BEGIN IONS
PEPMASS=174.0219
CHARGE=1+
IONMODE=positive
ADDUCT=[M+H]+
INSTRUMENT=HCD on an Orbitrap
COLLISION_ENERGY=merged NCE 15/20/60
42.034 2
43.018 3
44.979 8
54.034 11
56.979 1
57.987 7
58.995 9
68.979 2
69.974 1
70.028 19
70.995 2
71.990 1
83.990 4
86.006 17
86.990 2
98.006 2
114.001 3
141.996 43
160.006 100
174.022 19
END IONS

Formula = C6H7NO3S
Smiles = c1nc(COC)sc1C(=O)O
